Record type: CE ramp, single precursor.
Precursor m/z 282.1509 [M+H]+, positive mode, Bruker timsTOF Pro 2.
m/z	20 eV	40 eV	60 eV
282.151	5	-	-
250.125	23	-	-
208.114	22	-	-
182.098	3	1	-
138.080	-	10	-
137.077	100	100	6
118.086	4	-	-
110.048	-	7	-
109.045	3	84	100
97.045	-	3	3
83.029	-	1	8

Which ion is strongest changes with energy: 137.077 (C9H10F+) at the low end, 109.045 (C7H6F+) at the high end.
Formula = C15H20FNO3
Smiles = COC(=O)CC(C)NC(=O)C(C)(C)c1ccc(F)cc1
